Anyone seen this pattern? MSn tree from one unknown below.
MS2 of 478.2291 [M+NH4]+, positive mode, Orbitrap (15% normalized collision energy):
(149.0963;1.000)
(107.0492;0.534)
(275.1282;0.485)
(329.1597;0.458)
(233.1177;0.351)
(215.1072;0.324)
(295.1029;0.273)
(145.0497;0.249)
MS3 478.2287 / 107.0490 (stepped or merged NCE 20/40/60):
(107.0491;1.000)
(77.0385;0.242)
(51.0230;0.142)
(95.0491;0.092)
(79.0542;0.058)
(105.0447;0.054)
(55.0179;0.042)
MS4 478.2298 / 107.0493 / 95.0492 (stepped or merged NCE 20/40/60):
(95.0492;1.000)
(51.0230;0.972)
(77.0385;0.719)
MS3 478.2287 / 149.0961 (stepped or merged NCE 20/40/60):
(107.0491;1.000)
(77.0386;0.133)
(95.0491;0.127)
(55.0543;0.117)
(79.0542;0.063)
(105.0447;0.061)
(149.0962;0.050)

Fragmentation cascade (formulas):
C21H36NO11+, minus C14H29NO10 gives C7H7O+, minus C gives C6H7O+
C21H36NO11+, minus C11H23NO10 gives C10H13O+
Candidate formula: C21H32O11. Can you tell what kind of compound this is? Fatty acyl glycosides. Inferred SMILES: CC(CCc1ccc(O)cc1)OC1OC(COC2OC(CO)C(O)C2O)C(O)C(O)C1O. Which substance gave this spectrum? 6''-Arabinosylrhododendrin.
